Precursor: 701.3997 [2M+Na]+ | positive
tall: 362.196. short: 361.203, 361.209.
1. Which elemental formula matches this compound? C19H25N5O
2. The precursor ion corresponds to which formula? C38H50N10NaO2+
3. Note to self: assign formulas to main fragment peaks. 362.196 C19H25N5NaO+
4. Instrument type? Bruker timsTOF Pro 2
5. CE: 40 eV
6. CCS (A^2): 258.1
